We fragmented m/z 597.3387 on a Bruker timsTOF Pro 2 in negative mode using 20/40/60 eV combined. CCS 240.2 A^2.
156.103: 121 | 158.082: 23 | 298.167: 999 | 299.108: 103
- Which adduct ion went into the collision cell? [2M-H]-
- Computed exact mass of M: 299.1733
- What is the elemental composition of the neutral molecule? C15H25NO5
- The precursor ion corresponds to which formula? C30H49N2O10-
- Key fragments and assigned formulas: 298.167 C15H24NO5-; 156.103 C8H14NO2-
- What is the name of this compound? 2-{4-[2-(propan-2-yl)oxolane-3-amido]oxan-4-yl}acetic acid
- Predicted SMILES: CC(C)C1OCCC1C(=O)NC1(CC(=O)O)CCOCC1
